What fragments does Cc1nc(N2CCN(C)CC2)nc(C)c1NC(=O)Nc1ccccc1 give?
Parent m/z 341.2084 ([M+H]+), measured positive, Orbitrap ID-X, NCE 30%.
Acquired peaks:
mz,intensity,formula
191.092,100,C9H11N4O+
284.151,53,C15H18N5O+
341.208,25,C18H25N6O+
248.150,19,C12H18N5O+
84.081,3,C5H10N+
